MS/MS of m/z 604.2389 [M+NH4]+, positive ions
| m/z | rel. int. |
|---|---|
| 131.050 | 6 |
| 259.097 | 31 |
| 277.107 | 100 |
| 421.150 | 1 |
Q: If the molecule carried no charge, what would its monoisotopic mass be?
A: 586.2050
Q: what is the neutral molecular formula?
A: C30H34O12
Q: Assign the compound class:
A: Cinnamic acid esters
Q: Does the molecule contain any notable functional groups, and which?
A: ester; alcohol; glycoside; benzene ring
Q: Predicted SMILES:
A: CC1OC(OCC2OC(OC(=O)C=Cc3ccccc3)C(O)C(O)C2O)C(OC(=O)C=Cc2ccccc2)C(O)C1O
Q: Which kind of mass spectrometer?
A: Orbitrap ID-X
Q: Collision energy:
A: NCE 15%
